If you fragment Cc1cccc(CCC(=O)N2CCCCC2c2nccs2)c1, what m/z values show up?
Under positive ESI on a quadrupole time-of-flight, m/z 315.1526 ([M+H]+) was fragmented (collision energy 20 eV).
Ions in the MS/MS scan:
- 84.081 | 484 "C5H10N+"
- 86.006 | 148 "C3H4NS+"
- 100.022 | 22 "C4H6NS+"
- 119.087 | 44 "C9H11+"
- 169.080 | 999 "C8H13N2S+"
- 230.154 | 34 "C15H20NO+"
- 315.153 | 334 "C18H23N2OS+"
CCS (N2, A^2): 167.9
